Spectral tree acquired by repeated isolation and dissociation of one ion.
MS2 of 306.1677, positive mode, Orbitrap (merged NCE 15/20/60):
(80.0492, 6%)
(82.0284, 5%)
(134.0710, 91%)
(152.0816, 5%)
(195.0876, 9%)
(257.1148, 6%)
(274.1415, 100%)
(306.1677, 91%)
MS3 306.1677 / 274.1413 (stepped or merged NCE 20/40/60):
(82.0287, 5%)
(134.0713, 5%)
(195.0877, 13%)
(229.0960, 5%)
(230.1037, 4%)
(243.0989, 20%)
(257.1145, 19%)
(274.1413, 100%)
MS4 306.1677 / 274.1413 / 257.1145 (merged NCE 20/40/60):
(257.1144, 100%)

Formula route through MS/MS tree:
C13H20N7O2+, minus CH4O gives C12H16N7O+, minus H3N gives C12H13N6O+
Adduct	[M+H]+
Formula	C13H19N7O2
Smiles	COCc1nc2n(n1)CC(NC(=O)Nc1cnn(C)c1)CC2
